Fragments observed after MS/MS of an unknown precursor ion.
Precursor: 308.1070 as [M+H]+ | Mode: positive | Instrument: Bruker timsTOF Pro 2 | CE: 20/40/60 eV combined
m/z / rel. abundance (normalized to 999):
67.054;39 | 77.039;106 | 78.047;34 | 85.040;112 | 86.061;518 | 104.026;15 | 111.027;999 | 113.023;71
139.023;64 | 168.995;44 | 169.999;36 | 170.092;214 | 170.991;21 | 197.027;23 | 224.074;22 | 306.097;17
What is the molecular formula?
C14H17N3O3S
What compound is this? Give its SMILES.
Cc1nnc(C2COCCN2C(=O)C(C)c2cccs2)o1
